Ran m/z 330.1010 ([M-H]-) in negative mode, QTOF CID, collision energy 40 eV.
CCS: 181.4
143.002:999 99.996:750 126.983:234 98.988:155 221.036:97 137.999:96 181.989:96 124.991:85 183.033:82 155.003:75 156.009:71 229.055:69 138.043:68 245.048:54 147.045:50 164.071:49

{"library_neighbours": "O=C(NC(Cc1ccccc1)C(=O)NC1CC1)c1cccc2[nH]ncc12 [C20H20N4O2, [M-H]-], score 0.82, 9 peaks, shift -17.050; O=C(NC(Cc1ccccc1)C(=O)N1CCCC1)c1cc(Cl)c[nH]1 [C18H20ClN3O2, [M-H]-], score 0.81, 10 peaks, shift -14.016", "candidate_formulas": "C11H19F2NO8 (+1.2 ppm), C17H18ClN3O2 (-1.4 ppm), C9H15FN9O2P (+3.7 ppm), C11H20ClF2N3O4 (-8.3 ppm); 56 CHNOPSFCl formulas within 10 ppm", "formula": "C17H18ClN3O2", "rdbe": "10", "smiles": "O=C(NC(Cc1ccccc1)C(=O)NC1CC1)c1cc(Cl)c[nH]1"}
